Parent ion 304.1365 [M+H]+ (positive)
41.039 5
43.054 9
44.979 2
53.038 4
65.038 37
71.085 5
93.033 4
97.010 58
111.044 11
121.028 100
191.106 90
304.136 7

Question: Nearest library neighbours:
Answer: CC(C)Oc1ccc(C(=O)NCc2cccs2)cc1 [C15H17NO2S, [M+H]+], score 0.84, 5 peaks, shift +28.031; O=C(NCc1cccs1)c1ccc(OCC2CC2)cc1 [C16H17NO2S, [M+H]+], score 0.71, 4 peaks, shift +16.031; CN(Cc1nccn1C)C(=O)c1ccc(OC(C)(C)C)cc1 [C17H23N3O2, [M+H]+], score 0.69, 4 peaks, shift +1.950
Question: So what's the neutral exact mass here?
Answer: 303.1293
Question: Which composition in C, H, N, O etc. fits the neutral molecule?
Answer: C17H21NO2S
Question: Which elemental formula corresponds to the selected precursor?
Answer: C17H22NO2S+
Question: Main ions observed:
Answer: 191.106 C12H15O2+; 121.028 C7H5O2+; 97.010 C5H5S+
Question: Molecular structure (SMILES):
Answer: c1ccc(CNC(=O)c2ccc(OCCC(C)C)cc2)s1
Question: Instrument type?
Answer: Orbitrap ID-X, MSn scans merged into one pseudo-MS2
Question: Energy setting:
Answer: stepped or merged NCE 15/20/40/60
